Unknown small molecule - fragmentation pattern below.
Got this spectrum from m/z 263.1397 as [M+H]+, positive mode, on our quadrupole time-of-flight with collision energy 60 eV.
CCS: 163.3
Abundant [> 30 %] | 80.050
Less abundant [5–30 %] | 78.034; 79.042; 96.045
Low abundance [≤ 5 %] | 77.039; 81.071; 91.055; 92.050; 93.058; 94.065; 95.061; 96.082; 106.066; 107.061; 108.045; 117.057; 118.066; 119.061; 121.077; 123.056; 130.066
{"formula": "C14H18N2O3", "smiles": "N1(C(=O)c2ccncc2)CCCC(CC(=O)O)CC1"}
